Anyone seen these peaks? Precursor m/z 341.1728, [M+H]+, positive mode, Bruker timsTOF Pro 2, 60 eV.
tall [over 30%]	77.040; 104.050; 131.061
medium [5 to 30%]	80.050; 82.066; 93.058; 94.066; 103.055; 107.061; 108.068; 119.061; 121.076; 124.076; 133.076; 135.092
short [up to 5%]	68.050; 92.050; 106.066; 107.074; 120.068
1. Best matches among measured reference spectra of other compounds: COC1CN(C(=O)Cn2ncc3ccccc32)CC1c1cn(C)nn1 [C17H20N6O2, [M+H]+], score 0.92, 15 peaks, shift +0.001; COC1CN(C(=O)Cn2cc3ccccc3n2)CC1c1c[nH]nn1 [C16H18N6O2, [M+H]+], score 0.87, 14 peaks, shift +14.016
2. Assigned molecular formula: C17H20N6O2
3. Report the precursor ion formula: C17H21N6O2+
4. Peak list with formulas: 131.061 C8H7N2+; 94.066 C6H8N+; 77.040 C6H5+
5. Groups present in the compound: amide, methoxy, benzene ring, pyrrolidine, pyrazole
6. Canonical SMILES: COC1CN(C(=O)Cn2cc3ccccc3n2)CC1c1cn(C)nn1
7. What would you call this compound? 2-(2H-indazol-2-yl)-1-[(3S,4S)-3-methoxy-4-(1-methyl-1H-1,2,3-triazol-4-yl)pyrrolidin-1-yl]ethan-1-one
